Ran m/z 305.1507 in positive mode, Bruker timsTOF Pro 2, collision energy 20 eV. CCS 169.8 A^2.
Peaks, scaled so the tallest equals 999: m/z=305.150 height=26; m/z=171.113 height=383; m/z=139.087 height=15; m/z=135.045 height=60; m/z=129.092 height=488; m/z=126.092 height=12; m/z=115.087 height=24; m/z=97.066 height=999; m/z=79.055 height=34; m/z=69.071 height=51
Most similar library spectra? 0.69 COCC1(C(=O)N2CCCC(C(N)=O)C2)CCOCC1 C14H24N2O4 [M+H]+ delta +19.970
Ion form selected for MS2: [M+H]+
Which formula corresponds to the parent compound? C16H20N2O4
Can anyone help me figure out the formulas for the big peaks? 171.113 C8H15N2O2+; 129.092 C7H13O2+; 97.066 C6H9O+
SMILES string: COCC1(c2noc(-c3cccc(C)c3O)n2)CCCCO1
